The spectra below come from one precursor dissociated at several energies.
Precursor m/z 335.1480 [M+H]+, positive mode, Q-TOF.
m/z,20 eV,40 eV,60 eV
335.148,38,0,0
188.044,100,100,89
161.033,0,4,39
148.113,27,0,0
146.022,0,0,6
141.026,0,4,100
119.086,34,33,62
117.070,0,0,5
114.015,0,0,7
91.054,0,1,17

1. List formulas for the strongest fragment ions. 188.044 C7H5F3N3+; 148.113 C10H14N+; 119.086 C9H11+; 91.054 C7H7+
2. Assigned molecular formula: C17H17F3N4
3. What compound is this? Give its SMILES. N(Cc1cc(C)cc(C)c1)Cc1nnc2ccc(C(F)(F)F)cn12
